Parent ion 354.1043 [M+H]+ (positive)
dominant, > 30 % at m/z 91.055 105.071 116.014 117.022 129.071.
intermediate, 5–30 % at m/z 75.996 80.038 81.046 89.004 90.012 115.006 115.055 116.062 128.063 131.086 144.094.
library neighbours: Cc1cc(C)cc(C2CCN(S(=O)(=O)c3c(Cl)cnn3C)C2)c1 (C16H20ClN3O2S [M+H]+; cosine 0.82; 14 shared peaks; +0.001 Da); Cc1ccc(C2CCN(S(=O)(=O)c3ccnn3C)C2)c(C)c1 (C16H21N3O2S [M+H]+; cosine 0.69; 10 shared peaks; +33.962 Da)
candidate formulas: C16H20ClN3O2S (+1.6 ppm), C12H13F2N9S (-3.5 ppm), C11H20FN5O3S2 (-6.0 ppm), C13H15F4N3O4 (-8.1 ppm); 99 CHNOPSFCl formulas within 10 ppm
formula: C16H20ClN3O2S
fragments: 129.071 C10H9+; 117.022 C4H6ClN2+; 105.071 C8H9+
diagnostic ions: 91.055 = benzyl/tropylium
smiles: Cc1ccccc1C1CC(C)N(S(=O)(=O)c2c(Cl)cnn2C)C1
instrument: Bruker timsTOF Pro 2
collision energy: 60 eV
ccs: 184.1
